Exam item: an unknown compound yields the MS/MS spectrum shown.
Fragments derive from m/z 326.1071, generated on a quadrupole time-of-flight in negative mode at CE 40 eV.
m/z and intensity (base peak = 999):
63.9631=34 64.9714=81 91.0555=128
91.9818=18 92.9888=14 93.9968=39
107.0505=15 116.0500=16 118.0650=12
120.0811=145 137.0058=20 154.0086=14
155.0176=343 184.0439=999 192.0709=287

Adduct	[M-H]-
Precursor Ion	C15H20NO5S-
Formula	C15H21NO5S
Groups	carboxylic acid, alcohol, sulfonamide, benzene ring
Smiles	c1ccc(C(=O)O)c(C)c1S(=O)(=O)N(C)C1CCC(O)CC1
